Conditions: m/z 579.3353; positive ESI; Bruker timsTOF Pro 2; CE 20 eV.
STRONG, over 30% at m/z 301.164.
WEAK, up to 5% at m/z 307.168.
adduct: [2M+Na]+
neutral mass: 278.1743
formula: C14H22N4O2
fragments: 301.164 C14H22N4NaO2+
